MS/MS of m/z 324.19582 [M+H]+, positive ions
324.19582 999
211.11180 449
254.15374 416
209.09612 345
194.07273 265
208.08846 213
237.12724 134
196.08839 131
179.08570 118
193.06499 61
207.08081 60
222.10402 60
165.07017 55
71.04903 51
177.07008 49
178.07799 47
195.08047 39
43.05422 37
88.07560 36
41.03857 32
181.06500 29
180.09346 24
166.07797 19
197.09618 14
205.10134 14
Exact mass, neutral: 323.1885
Formulas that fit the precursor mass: C21H25NO2 (0.0 ppm), C12H27FN5O2P (-0.3 ppm), C16H26ClN5 (+2.7 ppm), C18H26FNO3 (-3.5 ppm), C16H25F4NO (+4.1 ppm); 12 CHNOPSFCl formulas within 5 ppm
Deduce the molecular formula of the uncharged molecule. C21H25NO2
Ion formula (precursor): C21H26NO2+
Identify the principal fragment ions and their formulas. 254.15374 C17H20NO+, 211.11180 C15H15O+, 209.09612 C15H13O+, 208.08846 C15H12O+, 194.07273 C14H10O+
What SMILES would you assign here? CCCC(=O)N1CCc2c(-c3ccc(OC)cc3)cccc2C1C
Molecule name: 1-[5-(4-METHOXYPHENYL)-1-METHYL-1,2,3,4-TETRAHYDROISOQUINOLIN-2-YL]BUTAN-1-ONE
Which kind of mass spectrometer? Orbitrap ID-X
Which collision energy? stepped or merged NCE 20/30/45/60
